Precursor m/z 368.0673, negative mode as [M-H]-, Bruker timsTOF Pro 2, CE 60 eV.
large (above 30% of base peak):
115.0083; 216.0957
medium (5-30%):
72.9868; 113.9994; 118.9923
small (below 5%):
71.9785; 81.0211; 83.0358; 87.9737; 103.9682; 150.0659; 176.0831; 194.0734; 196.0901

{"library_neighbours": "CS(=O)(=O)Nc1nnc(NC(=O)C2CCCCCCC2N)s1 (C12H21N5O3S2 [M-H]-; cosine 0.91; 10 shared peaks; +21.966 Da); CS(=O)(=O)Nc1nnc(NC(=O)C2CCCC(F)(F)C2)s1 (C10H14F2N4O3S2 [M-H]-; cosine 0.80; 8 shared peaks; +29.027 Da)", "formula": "C11H17F2N5O3S2", "fragments": "115.0083 C2H3N4S-", "name": "1-(2,2-difluoroethyl)-N-(5-methanesulfonamido-1,3,4-thiadiazol-2-yl)piperidine-4-carboxamide", "smiles": "CS(=O)(=O)Nc1nnc(NC(=O)C2CCN(CC(F)F)CC2)s1"}
